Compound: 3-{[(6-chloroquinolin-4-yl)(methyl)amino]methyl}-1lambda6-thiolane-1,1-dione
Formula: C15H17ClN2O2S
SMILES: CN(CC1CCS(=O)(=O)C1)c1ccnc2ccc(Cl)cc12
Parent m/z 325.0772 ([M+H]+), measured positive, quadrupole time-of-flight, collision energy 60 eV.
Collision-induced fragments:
{x:128.0496; rel_int:0.03 | x:129.0577; rel_int:0.04 | x:143.0606; rel_int:0.02 | x:151.0196; rel_int:0.02 | x:155.0616; rel_int:0.07 | x:156.0688; rel_int:0.16 | x:163.0191; rel_int:0.13 | x:170.0845; rel_int:0.03 | x:178.0304; rel_int:0.06 | x:190.0297; rel_int:0.02 | x:191.0379; rel_int:1.00 | x:193.0529; rel_int:0.06 | x:204.0449; rel_int:0.02 | x:205.0531; rel_int:0.13 | x:233.0843; rel_int:0.04}
CCS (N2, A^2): 171.2
